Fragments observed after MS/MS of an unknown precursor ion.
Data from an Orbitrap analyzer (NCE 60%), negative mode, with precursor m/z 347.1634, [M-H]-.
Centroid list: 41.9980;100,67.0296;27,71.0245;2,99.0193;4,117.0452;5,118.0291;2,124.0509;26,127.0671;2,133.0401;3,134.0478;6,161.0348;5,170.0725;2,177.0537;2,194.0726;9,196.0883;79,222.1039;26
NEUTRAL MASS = 348.1710
PRECURSOR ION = C16H20FN6O2-
FRAGMENTS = 117.0452 C7H5N2-, 67.0296 C3H3N2-, 41.9980 CNO-
DIAGNOSTIC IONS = 41.9980 = cyanate
FORMULA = C16H21FN6O2
RDBE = 9
GROUPS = amide, aniline nitrogen, piperazine, imidazole, pyrimidine, aryl fluoride
SMILES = CC(C)c1nc(N2CCN(C(=O)c3cn(C)cn3)CC2)[nH]c(=O)c1F
NAME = 5-fluoro-2-[4-(1-methyl-1H-imidazole-4-carbonyl)piperazin-1-yl]-6-(propan-2-yl)-3,4-dihydropyrimidin-4-one
